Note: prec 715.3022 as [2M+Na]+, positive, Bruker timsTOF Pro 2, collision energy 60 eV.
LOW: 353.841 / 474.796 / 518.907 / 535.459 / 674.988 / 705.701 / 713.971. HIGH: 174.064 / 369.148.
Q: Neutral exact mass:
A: 346.1560
Q: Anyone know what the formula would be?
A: C18H23ClN4O
Q: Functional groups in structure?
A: urea; benzene ring; piperidine; pyrazole; aryl chloride
Q: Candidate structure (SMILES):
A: CC(C)n1ccc(NC(=O)N2CCC(c3cccc(Cl)c3)CC2)n1
